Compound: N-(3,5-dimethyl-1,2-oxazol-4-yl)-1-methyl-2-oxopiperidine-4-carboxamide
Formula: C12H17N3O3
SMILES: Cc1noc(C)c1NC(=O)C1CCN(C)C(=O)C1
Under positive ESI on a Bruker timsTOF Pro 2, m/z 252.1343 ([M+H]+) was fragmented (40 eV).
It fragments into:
| m/z | rel. int. |
|---|---|
| 84.081 | 473 |
| 86.061 | 73 |
| 94.065 | 390 |
| 96.045 | 231 |
| 112.076 | 999 |
| 122.061 | 321 |
| 139.087 | 56 |
| 140.071 | 481 |
